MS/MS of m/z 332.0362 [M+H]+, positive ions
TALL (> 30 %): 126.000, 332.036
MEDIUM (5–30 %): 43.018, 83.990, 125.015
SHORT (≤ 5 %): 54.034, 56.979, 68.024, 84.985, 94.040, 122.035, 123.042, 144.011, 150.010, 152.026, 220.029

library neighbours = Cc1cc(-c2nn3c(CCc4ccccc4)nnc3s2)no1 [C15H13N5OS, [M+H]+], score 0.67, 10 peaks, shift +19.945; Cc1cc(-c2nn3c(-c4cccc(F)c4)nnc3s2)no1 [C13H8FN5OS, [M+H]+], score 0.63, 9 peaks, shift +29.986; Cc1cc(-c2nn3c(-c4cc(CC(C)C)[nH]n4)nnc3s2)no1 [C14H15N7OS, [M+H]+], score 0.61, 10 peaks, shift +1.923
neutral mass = 331.0295
formula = C14H10ClN5OS
smiles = Cc1cc(-c2nn3c(Cc4ccc(Cl)cc4)nnc3s2)no1
instrument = Orbitrap ID-X
collision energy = NCE 20/45/60 merged
